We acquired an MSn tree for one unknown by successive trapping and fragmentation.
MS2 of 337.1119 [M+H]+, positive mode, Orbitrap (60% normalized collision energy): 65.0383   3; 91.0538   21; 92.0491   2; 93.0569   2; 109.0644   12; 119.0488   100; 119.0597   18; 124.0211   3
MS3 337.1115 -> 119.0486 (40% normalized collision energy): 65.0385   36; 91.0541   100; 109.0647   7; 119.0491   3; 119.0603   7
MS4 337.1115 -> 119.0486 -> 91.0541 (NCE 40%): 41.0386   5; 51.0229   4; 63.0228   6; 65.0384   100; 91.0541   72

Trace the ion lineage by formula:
C18H17N4OS+ -(C10H10N4S)-> C8H7O+ -(CO)-> C7H7+
Elemental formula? C18H16N4OS. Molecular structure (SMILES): Cc1ccc(C(=O)Nc2ccc(SCc3cccnc3)nn2)cc1.
